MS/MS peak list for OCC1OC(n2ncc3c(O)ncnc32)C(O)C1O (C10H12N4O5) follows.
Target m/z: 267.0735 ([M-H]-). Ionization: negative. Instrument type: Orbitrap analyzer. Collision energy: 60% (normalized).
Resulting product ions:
abundant (over 30%) | 135.0312
less abundant (5 to 30%) | 92.0252, 147.0312, 149.0469
low abundance (up to 5%) | 41.9983, 79.0299, 107.0250, 120.0204, 123.0199, 177.0419
